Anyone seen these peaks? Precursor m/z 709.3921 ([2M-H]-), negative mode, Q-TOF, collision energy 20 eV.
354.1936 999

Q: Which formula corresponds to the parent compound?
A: C19H25N5O2
